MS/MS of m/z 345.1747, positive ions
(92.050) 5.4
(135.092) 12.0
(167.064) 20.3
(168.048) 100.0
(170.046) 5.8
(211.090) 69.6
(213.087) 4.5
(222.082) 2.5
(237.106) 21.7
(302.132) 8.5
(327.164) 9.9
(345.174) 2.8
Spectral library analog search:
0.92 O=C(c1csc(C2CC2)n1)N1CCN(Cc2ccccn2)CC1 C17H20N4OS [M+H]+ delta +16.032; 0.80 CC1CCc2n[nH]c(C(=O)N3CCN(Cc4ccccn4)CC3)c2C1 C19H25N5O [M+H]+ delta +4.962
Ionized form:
[M+H]+
Formula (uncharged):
C18H24N4OS
Fragment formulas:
237.106 C12H17N2OS+; 211.090 C10H15N2OS+; 168.048 C8H10NOS+; 167.064 C8H11N2S+; 135.092 C8H11N2+
Which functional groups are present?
amide, tertiary amine, pyridine, piperazine, thiazole
Write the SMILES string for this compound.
CC(C)(C)c1nc(C(=O)N2CCN(Cc3ccccn3)CC2)cs1
Compound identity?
1-(2-tert-butyl-1,3-thiazole-4-carbonyl)-4-[(pyridin-2-yl)methyl]piperazine
Instrument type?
Bruker timsTOF Pro 2
Collision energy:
40 eV
CCS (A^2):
189.7
